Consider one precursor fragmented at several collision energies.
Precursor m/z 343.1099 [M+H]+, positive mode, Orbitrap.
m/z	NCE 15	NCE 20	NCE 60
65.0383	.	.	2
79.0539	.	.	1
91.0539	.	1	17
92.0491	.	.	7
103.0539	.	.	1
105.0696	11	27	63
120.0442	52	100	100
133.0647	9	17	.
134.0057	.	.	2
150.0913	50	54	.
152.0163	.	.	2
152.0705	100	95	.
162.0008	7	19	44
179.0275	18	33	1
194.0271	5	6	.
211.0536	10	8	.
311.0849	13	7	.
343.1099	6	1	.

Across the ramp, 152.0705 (C8H10NO2+) is the base peak at the low end and 120.0442 (C7H6NO+) at the high end.
- what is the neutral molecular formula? C18H18N2O3S
- What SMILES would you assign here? COC(=O)c1ccccc1NC(=S)NC(=O)CCc1ccccc1
